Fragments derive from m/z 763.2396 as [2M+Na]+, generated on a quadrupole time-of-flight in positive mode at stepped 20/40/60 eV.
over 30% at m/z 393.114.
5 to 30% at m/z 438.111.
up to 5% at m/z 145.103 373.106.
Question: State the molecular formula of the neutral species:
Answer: C19H16F2N4O2
Question: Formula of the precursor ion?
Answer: C38H32F4N8NaO4+
Question: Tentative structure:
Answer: c1c(Nc2ncccn2)cccc1C(=O)Nc1ccc(OC(F)F)c(C)c1
